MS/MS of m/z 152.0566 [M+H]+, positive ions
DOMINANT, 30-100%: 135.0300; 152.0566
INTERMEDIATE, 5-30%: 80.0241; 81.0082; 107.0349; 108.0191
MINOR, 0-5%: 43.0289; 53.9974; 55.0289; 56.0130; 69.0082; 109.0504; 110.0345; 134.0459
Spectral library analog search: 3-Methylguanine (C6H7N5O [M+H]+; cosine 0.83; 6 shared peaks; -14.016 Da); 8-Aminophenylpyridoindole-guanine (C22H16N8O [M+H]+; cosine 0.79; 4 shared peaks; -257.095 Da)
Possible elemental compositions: C5H5N5O (-0.6 ppm), C5H13NS2 (+2.5 ppm)
Formula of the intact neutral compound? C5H5N5O
Proposed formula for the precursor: C5H6N5O+
How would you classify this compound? Organoheterocyclic compounds / Imidazopyrimidines
Name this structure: Isoxanthopterin
Any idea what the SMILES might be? Nc1[nH]c(=O)nc2nc[nH]c12
Instrument: Orbitrap ID-X, MSn scans merged into one pseudo-MS2
CE: NCE 20/40/45/60 merged
